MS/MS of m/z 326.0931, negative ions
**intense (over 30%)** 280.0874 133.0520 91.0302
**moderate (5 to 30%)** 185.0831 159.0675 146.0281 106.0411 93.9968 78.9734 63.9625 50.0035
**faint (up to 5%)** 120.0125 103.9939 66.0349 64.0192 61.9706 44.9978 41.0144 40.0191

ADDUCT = [M+HCOO]-
FORMULA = C11H15N5O2S
GROUPS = sulfonamide; pyrimidine
SMILES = CS(=O)(=O)NC1CC(Nc2ncnc3[nH]ccc23)C1
INSTRUMENT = Orbitrap ID-X, MSn scans merged into one pseudo-MS2
COLLISION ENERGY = stepped or merged NCE 15/20/40/60
